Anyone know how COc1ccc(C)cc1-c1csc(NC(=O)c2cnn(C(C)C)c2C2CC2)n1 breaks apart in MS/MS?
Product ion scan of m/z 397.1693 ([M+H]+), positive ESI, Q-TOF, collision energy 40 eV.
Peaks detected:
80.0503 = 16
107.0608 = 80 = C6H7N2+
135.0557 = 100 = C7H7N2O+
149.1079 = 21 = C9H13N2+
177.1029 = 73 = C10H13N2O+
Ion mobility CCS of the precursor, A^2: 199.9
